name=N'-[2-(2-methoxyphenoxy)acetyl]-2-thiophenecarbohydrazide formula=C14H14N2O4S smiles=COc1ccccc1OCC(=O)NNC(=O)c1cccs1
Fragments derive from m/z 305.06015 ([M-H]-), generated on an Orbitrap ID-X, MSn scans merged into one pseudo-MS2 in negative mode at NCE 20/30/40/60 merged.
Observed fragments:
mz,intensity
41.00304,3
56.98032,2
82.99593,28
108.02159,100
123.04475,31
125.00630,12
181.00750,5
305.06093,10
